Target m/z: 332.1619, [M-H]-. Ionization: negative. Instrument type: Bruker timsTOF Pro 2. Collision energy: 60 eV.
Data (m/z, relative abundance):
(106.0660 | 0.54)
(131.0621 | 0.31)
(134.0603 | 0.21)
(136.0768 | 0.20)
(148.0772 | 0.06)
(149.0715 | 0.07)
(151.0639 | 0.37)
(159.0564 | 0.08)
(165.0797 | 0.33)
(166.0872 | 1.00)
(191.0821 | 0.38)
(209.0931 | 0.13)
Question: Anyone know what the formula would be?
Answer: C17H23N3O4
Question: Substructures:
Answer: ester; amide; lactam; methoxy; pyrrolidine
Question: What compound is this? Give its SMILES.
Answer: CCc1[nH]c(C(=O)N2C3CCC2CC(=O)NC3)c(C)c1C(=O)OC
